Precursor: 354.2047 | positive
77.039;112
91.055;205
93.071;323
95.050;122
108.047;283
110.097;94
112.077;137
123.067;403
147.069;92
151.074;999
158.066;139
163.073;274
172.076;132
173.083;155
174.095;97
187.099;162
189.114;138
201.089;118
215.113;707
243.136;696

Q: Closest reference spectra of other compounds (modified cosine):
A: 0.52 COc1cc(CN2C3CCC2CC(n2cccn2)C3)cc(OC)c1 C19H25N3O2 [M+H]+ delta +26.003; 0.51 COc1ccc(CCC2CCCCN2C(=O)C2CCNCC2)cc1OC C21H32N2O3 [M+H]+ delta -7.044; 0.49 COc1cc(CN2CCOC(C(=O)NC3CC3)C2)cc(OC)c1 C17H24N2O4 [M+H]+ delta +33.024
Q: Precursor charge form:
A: [M+H]+
Q: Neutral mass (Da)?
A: 353.1964
Q: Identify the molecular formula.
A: C18H23N7O
Q: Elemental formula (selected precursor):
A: C18H24N7O+
Q: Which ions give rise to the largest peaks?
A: 243.136 C12H15N6+, 163.073 C6H7N6+, 151.074 C5H7N6+, 93.071 C7H9+, 91.055 C7H7+
Q: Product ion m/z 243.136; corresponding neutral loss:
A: C6H9NO
Q: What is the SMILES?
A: Cn1nnc2c(N3C4CCC3CC(NC(=O)C3CC35CC5)C4)ncnc21
Q: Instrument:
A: Bruker timsTOF Pro 2
Q: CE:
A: 40 eV
Q: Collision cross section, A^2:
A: 191.7
